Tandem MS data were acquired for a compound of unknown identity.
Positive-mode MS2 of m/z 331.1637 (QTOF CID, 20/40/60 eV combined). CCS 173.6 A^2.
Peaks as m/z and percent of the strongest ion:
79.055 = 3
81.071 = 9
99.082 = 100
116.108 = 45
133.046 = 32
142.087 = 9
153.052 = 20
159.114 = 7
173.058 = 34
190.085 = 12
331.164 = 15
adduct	[M+H]+
formula	C16H21F3N2O2
smiles	CC(NC(=O)NCC1CCOCC1)c1ccc(C(F)(F)F)cc1
